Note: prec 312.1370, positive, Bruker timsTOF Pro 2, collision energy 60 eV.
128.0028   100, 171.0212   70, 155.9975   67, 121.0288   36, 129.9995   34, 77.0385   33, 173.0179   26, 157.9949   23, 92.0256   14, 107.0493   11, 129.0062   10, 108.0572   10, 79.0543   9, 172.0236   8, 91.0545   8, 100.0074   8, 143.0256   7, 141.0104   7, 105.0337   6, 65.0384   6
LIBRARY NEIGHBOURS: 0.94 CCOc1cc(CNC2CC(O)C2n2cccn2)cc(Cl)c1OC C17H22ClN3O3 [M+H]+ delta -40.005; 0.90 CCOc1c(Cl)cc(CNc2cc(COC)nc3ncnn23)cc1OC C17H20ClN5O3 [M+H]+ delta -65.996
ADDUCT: [M+H]+
FORMULA: C16H22ClNO3
FRAGMENTS: 171.0212 C8H8ClO2+; 155.9975 C7H5ClO2+; 128.0028 C6H5ClO+
DIAGNOSTIC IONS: 107.0493 = hydroxybenzyl, 91.0545 = benzyl/tropylium, 77.0385 = phenyl
RDBE: 6
GROUPS: alcohol; methoxy; tertiary amine; benzene ring; piperidine; pyrrolidine; aryl chloride
SMILES: CCOc1cc(CN2CC3C(CO)C3C2)cc(Cl)c1OC
